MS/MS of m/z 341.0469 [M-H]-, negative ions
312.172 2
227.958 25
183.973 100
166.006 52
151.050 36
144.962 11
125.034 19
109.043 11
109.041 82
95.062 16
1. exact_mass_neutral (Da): 342.0538
2. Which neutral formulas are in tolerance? C15H16Cl2N2O3 (+1.1 ppm), C9H5F3N10O2 (-2.1 ppm), C19H12F2O2S (+4.6 ppm); 128 CHNOPSFCl formulas within 10 ppm
3. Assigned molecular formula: C15H16Cl2N2O3
4. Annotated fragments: 183.973 C8H4Cl2N-, 166.006 C8H5ClNO-, 151.050 C7H7N2O2-
5. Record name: N-(but-3-yn-2-yl)-2-[(2,5-dichlorophenyl)formamido]-3-hydroxybutanamide
6. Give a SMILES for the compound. C#CC(C)NC(=O)C(NC(=O)c1cc(Cl)ccc1Cl)C(C)O
7. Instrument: Bruker timsTOF Pro 2
8. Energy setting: 40 eV
9. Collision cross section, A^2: 177.4
